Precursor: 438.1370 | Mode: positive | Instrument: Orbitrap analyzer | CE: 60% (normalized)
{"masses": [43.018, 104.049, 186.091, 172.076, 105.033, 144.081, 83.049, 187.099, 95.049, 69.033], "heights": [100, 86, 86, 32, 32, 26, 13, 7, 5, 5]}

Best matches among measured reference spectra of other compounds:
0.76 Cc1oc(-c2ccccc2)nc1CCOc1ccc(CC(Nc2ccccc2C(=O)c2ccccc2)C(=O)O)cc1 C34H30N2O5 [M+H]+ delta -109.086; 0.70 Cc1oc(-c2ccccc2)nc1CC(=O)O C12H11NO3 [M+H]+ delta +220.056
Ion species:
[M+H]+
Assigned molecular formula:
C24H23NO5S
Elemental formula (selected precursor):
C24H24NO5S+
Can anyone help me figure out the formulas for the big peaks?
186.091 C12H12NO+, 172.076 C11H10NO+, 43.018 C2H3O+
Elucidated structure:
COC(Cc1ccc(OCCc2nc(-c3ccccc3)oc2C)c2ccsc12)C(=O)O
Any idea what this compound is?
Aleglitazar
